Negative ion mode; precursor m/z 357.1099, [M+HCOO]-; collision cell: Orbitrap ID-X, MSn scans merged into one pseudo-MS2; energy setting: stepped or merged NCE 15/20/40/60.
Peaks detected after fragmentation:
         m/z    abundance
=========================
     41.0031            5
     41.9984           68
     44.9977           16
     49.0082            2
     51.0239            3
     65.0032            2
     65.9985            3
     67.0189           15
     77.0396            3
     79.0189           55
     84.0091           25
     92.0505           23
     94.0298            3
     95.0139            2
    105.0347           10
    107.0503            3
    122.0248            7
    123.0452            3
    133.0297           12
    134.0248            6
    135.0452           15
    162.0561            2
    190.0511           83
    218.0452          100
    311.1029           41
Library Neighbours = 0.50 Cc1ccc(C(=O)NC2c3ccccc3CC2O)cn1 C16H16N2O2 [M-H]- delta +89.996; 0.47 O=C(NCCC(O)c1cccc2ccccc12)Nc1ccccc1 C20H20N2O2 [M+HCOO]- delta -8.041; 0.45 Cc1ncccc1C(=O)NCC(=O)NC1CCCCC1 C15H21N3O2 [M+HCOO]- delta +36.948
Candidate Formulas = C10H22ClN4O3P (-0.3 ppm), C17H16N2O4 (+2.2 ppm), C13H23F2O2PS (-2.4 ppm), C9H20N4O6S (+4.3 ppm); 23 CHNOPSFCl formulas within 5 ppm
Formula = C17H16N2O4
Fragments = 311.1029 C17H15N2O4-; 218.0452 C11H8NO4-; 190.0511 C10H8NO3-; 135.0452 C8H7O2-; 92.0505 C6H6N-; 84.0091 C3H2NO2-; 79.0189 C5H3O-; 41.9984 CNO-
Diagnostic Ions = 41.9984 = cyanate
Smiles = O=C(NCC(O)c1ccc(-c2ccco2)o1)Nc1ccccc1
